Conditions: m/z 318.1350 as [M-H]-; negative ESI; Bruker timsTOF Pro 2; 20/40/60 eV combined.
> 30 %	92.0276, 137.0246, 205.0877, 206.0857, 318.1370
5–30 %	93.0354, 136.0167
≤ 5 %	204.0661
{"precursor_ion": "C17H20NO5-", "formula": "C17H21NO5", "groups": "carboxylic acid; amide; benzene ring; morpholine; prenyl", "smiles": "CC(C)=CCOc1cccc(C(=O)N2CCOCC2C(=O)O)c1"}
